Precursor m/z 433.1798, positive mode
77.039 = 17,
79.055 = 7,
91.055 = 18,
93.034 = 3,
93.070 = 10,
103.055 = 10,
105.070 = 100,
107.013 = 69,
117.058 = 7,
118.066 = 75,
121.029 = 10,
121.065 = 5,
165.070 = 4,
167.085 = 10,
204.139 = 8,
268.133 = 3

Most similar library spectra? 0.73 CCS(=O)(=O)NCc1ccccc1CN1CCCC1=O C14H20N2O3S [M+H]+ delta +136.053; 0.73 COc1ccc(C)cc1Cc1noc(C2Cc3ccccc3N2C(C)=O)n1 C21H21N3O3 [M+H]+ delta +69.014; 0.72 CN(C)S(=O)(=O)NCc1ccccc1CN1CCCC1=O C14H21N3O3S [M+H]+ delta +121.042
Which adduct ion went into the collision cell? [M+H]+
Candidate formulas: C22H28N2O5S (+1.5 ppm), C27H28O3S (-7.8 ppm), C17H25F5N2O5 (+9.6 ppm); 178 CHNOPSFCl formulas within 10 ppm
State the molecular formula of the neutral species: C22H28N2O5S
Fragment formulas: 167.085 C13H11+; 118.066 C8H8N+; 107.013 C6H3O2+; 105.070 C8H9+; 103.055 C8H7+; 93.070 C7H9+; 91.055 C7H7+; 77.039 C6H5+
RDB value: 10
Predicted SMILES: O=S(=O)(NCc1ccccc1CN1CCC(O)CC1)c1cccc2c1OCCCO2
Instrument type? Bruker timsTOF Pro 2
CE: 60 eV
Collision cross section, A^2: 197.6
